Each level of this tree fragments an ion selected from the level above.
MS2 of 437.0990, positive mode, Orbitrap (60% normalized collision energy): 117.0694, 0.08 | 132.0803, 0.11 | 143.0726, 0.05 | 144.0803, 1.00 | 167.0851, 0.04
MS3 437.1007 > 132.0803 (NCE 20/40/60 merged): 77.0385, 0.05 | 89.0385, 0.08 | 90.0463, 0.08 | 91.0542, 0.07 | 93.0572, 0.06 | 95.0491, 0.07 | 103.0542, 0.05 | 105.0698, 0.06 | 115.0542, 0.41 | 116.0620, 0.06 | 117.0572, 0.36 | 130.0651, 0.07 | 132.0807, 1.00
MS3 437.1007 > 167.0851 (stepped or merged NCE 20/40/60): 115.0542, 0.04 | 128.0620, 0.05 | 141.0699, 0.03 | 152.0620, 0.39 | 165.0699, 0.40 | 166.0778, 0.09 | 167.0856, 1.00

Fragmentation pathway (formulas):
C20H22FN2O4S2+ -(C11H12FNO4S2)-> C9H10N+
{"adduct": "[M+H]+", "formula": "C20H21FN2O4S2", "smiles": "O=S1(=O)CC(NCCc2c[nH]c3ccccc23)C(S(=O)(=O)c2ccc(F)cc2)C1"}
